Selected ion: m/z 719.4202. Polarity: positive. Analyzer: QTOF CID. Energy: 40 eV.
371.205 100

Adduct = [2M+Na]+
Neutral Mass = 348.2161
Formula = C18H28N4O3
Fragments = 371.205 C18H28N4NaO3+
Rdbe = 7
